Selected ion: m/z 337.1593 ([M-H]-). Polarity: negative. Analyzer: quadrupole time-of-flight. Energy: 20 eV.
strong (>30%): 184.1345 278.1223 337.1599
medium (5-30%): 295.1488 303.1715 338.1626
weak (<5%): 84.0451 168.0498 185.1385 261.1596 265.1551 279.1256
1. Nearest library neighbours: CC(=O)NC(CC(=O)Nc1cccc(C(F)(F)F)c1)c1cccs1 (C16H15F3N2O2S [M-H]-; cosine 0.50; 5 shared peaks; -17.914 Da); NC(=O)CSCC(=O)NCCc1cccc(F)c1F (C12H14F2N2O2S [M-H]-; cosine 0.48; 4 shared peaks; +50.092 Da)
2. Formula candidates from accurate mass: C17H26N2O3S (+0.5 ppm), C13H22N8OS (+8.4 ppm), C14H30N2O3S2 (-9.5 ppm); 42 CHNOPSFCl formulas within 10 ppm
3. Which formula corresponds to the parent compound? C17H26N2O3S
4. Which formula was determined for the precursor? C17H25N2O3S-
5. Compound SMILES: CC(=O)NC(CC(=O)NCC1CC(C)OC(C)C1)c1cccs1
